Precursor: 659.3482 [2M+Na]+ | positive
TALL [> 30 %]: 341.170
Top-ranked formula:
C15H22N6O2
Main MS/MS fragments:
341.170 C15H22N6NaO2+
Instrument:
Bruker timsTOF Pro 2
Energy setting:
stepped 20/40/60 eV
CCS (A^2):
245.8
